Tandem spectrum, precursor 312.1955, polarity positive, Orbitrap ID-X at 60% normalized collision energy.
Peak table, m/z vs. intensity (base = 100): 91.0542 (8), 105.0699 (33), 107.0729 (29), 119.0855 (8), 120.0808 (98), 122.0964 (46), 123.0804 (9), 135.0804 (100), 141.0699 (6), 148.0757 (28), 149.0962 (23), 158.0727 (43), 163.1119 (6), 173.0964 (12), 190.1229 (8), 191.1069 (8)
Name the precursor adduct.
[M+H]+
Monoisotopic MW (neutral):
311.1885
Formulas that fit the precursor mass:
C10H23F2N7O2 (+0.3 ppm), C20H25NO2 (-1.0 ppm), C13H25N7S (-3.2 ppm); 12 CHNOPSFCl formulas within 5 ppm
Formula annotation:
C20H25NO2
Annotated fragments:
158.0727 C11H10O+; 149.0962 C10H13O+; 148.0757 C9H10NO+; 135.0804 C9H11O+; 122.0964 C8H12N+; 120.0808 C8H10N+; 107.0729 C7H9N+; 105.0699 C8H9+
Q: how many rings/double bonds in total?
9
Substructures:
amide; methoxy; benzene ring
Deduced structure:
c1(C)ccc(C)c(NC(=O)CCCc2ccc(OC)c(C)c2)c1
